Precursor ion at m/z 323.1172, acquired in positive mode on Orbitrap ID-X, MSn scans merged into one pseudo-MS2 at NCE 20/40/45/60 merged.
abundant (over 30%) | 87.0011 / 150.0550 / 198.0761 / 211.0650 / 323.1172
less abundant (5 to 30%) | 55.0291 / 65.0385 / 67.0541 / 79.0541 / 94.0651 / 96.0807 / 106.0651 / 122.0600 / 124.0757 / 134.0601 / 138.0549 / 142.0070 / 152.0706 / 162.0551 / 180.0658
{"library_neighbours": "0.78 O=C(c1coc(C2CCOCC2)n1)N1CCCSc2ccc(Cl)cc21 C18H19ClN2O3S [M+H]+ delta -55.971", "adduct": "[M+H]+", "formula": "C14H18N4O3S", "groups": "amide", "smiles": "CCCc1nnc(NC(=O)c2coc(C3CCOCC3)n2)s1"}
